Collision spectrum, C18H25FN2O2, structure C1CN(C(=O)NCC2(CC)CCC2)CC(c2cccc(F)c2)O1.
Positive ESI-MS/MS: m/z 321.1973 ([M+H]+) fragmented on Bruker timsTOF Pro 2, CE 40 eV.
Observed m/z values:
mass/charge|relative abundance|ion
91.055|0.04|C7H7+
103.055|0.12|C8H7+
109.045|0.20|C7H6F+
118.066|0.10|C8H8N+
121.045|0.05|C8H6F+
123.061|0.16|C8H8F+
127.055|0.07|C10H7+
135.048|0.06|C8H6FN+
135.061|0.10|C9H8F+
136.057|0.19|C8H7FN+
137.064|0.21|C8H8FN+
137.077|0.04|C9H10F+
138.072|0.33|C8H9FN+
146.053|0.06|C10H7F+
147.061|0.20|C10H8F+
148.058|0.09|C9H7FN+
149.064|0.10|C9H8FN+
162.072|0.05|C10H9FN+
164.088|0.48|C10H11FN+
182.098|1.00|C10H13FNO+
